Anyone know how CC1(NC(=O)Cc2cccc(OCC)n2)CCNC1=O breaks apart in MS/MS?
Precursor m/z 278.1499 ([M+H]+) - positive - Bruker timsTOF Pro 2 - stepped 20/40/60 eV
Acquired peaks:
278.150;0.45 = C14H20N3O3+
164.071;1.00 = C9H10NO2+
163.087;0.11 = C9H11N2O+
136.076;0.80 = C8H10NO+
136.040;0.19 = C7H6NO2+
135.056;0.09 = C7H7N2O+
115.087;0.05 = C5H11N2O+
108.045;0.25 = C6H6NO+
98.061;0.09 = C5H8NO+
93.070;0.05
81.034;0.10 = C5H5O+
80.050;0.46 = C5H6N+
